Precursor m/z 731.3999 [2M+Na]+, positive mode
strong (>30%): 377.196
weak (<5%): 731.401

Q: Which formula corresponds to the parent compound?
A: C20H26N4O2
Q: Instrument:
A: Bruker timsTOF Pro 2
Q: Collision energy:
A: 20 eV
Q: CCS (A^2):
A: 270.8
